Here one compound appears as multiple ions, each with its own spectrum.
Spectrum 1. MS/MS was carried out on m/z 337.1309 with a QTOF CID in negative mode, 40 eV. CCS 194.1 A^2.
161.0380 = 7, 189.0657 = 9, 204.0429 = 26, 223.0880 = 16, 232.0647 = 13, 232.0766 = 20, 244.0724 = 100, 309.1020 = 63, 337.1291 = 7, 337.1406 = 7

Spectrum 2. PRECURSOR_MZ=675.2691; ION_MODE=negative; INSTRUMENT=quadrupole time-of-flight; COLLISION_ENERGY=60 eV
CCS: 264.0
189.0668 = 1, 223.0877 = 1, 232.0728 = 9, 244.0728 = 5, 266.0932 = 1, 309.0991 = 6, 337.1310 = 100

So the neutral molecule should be 338.1382 from 337.1309 as [M-H]-, 338.1382 from 675.2691 as [2M-H]-.
Question: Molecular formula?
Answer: C18H18N4O3
Question: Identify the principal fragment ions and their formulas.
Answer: from the [M-H]- precursor, 244.0724 C12H10N3O3-, 189.0657 C10H9N2O2-
Question: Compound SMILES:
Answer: CCn1c(=O)[nH]c2cc(C(=O)NCCc3ccncc3)ccc2c1=O
